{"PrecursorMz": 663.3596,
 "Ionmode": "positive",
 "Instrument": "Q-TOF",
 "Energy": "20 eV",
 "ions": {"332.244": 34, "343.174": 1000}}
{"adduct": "[2M+Na]+", "formula": "C16H24N4O3", "fragments": "343.174 C16H24N4NaO3+"}
